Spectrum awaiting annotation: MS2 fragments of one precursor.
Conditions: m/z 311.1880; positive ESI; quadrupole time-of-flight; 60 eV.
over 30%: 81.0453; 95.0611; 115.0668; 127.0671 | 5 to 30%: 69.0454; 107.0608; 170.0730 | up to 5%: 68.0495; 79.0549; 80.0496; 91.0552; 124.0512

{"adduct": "[M+H]+", "formula": "C15H23FN4O2", "smiles": "c1nn(CCF)cc1CNC(=O)NC1CCC2(CC1)COC2"}
